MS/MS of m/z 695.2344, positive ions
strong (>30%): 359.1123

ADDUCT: [2M+Na]+
FORMULA: C18H16N4O3
INSTRUMENT: Bruker timsTOF Pro 2
COLLISION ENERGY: stepped 20/40/60 eV
CCS: 268.4
